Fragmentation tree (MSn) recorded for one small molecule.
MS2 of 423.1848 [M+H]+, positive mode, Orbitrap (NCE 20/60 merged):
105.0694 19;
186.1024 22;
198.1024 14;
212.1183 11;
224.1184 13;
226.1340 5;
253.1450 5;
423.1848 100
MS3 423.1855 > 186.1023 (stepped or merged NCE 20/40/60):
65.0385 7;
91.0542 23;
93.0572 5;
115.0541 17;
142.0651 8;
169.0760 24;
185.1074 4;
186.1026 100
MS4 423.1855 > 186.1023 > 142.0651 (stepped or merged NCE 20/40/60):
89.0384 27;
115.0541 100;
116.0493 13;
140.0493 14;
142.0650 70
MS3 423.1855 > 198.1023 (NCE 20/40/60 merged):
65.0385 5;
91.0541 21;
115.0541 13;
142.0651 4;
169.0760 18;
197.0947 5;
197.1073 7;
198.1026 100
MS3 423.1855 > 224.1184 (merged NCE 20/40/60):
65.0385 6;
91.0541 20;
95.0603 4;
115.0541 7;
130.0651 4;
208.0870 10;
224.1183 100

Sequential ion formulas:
C23H27N4O2S+ -(C12H15NO2S)-> C11H12N3+ -(CH4N2)-> C10H8N+
C23H27N4O2S+ -(C11H15NO2S)-> C12H12N3+
C23H27N4O2S+ -(C9H13NO2S)-> C14H14N3+
Proposed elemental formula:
C23H26N4O2S
Please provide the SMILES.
c1cc(N2CCN(S(=O)(=O)CCc3ccccc3)CC2)nnc1-c1ccccc1C
